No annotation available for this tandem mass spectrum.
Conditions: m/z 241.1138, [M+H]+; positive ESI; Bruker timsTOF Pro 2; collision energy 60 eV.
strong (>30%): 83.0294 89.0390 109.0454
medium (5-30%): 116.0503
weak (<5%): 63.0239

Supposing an [M+H]+ ion, M works out to 241.1138 - 1.0073 = 240.1065 Da.
13 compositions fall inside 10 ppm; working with C15H13FN2 (+1.0 ppm; RDBE 10).
Identify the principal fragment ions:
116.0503 C8H6N+, loss of C7H8FN
109.0454 C7H6F+, loss of C8H8N2; fluorobenzyl
89.0390 C7H5+, loss of C8H9FN2
These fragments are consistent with 4-({[(3-fluorophenyl)methyl]amino}methyl)benzonitrile, C15H13FN2 (N#Cc1ccc(CNCc2cccc(F)c2)cc1).
